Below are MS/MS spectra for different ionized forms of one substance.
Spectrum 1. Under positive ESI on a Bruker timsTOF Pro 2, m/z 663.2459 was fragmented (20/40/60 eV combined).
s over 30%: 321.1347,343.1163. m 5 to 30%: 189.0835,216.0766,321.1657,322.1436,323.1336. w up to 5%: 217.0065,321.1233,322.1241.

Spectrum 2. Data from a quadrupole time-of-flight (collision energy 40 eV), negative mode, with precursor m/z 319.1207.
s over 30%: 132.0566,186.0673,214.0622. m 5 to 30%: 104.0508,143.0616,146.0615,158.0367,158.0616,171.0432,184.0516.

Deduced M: 320.1283 from 663.2459 as [2M+Na]+, 320.1280 from 319.1207 as [M-H]-.
{"formula": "C18H16N4O2", "fragments": "from the [M-H]- precursor, 214.0622 C11H8N3O2-; 186.0673 C10H8N3O-; 184.0516 C10H6N3O-; 158.0616 C10H8NO-; 132.0566 C7H6N3-", "smiles": "O=C(Nc1ccc2c[nH]nc2c1)C1CC(=O)N(c2ccccc2)C1"}
